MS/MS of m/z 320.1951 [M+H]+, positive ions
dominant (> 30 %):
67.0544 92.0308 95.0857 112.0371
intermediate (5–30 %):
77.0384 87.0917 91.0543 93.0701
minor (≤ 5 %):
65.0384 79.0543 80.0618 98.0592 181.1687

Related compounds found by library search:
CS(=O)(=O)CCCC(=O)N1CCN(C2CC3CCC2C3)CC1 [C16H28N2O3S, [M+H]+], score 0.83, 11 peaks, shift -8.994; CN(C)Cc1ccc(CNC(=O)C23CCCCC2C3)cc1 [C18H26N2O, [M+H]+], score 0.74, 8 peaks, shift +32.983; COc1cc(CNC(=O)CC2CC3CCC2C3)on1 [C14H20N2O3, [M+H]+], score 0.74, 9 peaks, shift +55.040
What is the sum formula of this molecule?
C15H24F3N3O
Main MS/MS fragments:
112.0371 C3H5F3N+, 95.0857 C7H11+, 92.0308 C3H4F2N+, 87.0917 C4H11N2+, 67.0544 C5H7+
Suggested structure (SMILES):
O=C(CNCC(F)(F)F)N1CCN(C2CC3CCC2C3)CC1
MS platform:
Bruker timsTOF Pro 2
Which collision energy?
60 eV
Collision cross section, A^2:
170.5
